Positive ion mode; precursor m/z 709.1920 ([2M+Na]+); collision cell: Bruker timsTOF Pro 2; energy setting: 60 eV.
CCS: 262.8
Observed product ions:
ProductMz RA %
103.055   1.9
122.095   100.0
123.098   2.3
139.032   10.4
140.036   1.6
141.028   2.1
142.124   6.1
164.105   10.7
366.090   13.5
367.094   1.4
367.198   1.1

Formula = C16H22ClNO3S
Fragments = 366.090 C16H22ClNNaO3S+; 164.105 C8H15NNaO+; 142.124 C8H16NO+; 122.095 C6H13NNa+
Smiles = CC1CCN(C(=O)CS(=O)(=O)C(C)c2ccc(Cl)cc2)CC1
